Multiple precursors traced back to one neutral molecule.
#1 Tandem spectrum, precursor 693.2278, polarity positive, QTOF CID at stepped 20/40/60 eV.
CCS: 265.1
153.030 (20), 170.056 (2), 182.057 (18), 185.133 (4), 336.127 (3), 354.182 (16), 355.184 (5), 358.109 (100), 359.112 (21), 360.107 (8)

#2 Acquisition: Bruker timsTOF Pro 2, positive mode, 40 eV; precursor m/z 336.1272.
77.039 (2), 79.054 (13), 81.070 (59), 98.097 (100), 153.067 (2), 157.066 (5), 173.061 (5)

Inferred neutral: 335.1193 from 693.2278 as [2M+Na]+; 335.1199 from 336.1272 as [M+H]+
Elemental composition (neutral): C17H21NO4S. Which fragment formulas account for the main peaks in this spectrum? from the [2M+Na]+ precursor, 358.109 C17H21NNaO4S+. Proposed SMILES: COc1ccc(S(=O)(=O)NC2CCCCC2O)c2ccccc12.
